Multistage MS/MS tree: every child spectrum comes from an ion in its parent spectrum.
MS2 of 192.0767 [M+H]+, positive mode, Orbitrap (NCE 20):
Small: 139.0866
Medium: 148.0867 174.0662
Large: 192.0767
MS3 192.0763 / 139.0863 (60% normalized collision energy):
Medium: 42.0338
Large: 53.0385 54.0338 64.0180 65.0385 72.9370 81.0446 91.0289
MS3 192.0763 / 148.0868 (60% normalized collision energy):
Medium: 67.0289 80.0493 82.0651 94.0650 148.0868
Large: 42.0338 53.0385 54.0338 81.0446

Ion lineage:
C9H10N3O2+, minus CO2 gives C8H10N3+
{"formula": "C9H9N3O2", "smiles": "Cc1cc(C)n2nc(C(=O)O)cc2n1", "name": "5,7-dimethylpyrazolo[1,5-a]pyrimidine-2-carboxylic acid"}
